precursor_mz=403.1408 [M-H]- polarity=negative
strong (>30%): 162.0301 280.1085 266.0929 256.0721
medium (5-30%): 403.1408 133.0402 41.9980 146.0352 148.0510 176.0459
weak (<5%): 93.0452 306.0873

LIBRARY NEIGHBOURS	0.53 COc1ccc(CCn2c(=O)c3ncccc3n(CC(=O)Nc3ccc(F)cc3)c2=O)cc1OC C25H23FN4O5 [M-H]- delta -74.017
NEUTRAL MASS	404.1485
CANDIDATE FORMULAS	C12H18F2N10O4 (+0.1 ppm), C14H30ClFN4O2S2 (-0.5 ppm), C10H20F4N10OS (+0.6 ppm), C22H20N4O4 (-0.9 ppm), C19H21FN4O5 (-3.8 ppm); 76 CHNOPSFCl formulas within 5 ppm
FORMULA	C22H20N4O4
PRECURSOR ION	C22H19N4O4-
FRAGMENTS	280.1085 C16H14N3O2-, 266.0929 C15H12N3O2-, 162.0301 C7H4N3O2-
DIAGNOSTIC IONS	41.9980 = cyanate
SMILES	c1ccoc1CNC(=O)Cn1c(=O)n(CCc2ccccc2)c(=O)c2ncccc21
INSTRUMENT	Orbitrap ID-X
COLLISION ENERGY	NCE 20/30/60 merged
